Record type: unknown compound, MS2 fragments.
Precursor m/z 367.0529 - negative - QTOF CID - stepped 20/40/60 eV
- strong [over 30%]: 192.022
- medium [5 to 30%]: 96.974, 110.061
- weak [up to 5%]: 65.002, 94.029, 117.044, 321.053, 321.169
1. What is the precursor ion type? [M-H]-
2. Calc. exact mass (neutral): 368.0598
3. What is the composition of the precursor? C16H16ClN2O4S-
4. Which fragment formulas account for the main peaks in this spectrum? 192.022 C10H7ClNO-, 110.061 C6H8NO-, 65.002 C4HO-
5. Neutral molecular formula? C16H17ClN2O4S
6. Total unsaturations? 9
7. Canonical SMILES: CN(C)S(=O)(=O)c1ccc(C(=O)NC2CC2c2ccc(Cl)cc2)o1
8. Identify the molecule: N-[(1R,2S)-2-(4-chlorophenyl)cyclopropyl]-5-(dimethylsulfamoyl)furan-2-carboxamide
